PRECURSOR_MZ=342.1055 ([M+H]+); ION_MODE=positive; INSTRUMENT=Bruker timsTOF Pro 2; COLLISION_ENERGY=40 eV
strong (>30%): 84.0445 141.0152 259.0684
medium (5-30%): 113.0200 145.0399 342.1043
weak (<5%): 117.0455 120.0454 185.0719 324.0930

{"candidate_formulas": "C18H13F2N3O2 (+1.9 ppm), C10H17F2N5O4S (+3.8 ppm), C17H21Cl2NO2 (+9.6 ppm); 80 CHNOPSFCl formulas within 10 ppm", "formula": "C18H13F2N3O2", "name": "3,4-difluoro-N-[3-(4-methyl-6-oxo-1,6-dihydropyrimidin-2-yl)phenyl]benzamide", "smiles": "Cc1cc(=O)[nH]c(-c2cccc(NC(=O)c3ccc(F)c(F)c3)c2)n1"}
